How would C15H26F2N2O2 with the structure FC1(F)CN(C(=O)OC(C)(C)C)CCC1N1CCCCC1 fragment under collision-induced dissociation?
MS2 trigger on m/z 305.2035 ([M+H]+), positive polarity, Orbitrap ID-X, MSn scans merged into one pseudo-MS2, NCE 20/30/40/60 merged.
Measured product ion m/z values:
Intense [>30%]: m/z 249.1407 205.1511
Moderate [5-30%]: m/z 73.0447 100.0556 120.0619 53.0385 91.0353
Faint [<5%]: m/z 86.0963 51.0229 165.1386 102.0713 71.0290
